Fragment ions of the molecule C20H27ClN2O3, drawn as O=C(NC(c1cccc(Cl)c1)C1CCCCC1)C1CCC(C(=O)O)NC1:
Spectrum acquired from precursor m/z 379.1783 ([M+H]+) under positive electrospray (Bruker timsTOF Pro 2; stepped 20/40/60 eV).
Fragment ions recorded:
tall [>30%] | 379.179 [C20H28ClN2O3+], 125.016 [C7H6Cl+]
medium [5-30%] | 207.094 [C13H16Cl+], 173.093 [C7H13N2O3+], 156.066 [C7H10NO3+], 151.032 [C9H8Cl+], 139.032 [C8H8Cl+], 128.071 [C6H10NO2+], 127.087 [C6H11N2O+], 98.061 [C5H8NO+], 82.066 [C5H8N+]
short [<5%] | 95.086 [C7H11+]
CCS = 199.5
